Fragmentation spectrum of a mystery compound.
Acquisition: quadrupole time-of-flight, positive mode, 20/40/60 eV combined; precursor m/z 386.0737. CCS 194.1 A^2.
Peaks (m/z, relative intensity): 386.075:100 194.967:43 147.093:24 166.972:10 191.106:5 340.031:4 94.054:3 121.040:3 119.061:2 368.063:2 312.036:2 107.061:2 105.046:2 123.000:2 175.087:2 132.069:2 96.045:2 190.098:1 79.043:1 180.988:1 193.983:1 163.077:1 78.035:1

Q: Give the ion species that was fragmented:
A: [M+H]+
Q: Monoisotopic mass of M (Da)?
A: 385.0652
Q: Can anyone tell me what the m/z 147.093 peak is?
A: C9H11N2+
Q: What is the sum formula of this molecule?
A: C19H16ClN3O2S
Q: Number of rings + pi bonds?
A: 13
Q: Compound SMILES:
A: O=C(NC1CCCN(c2cccnc2)C1=O)c1sc2ccccc2c1Cl
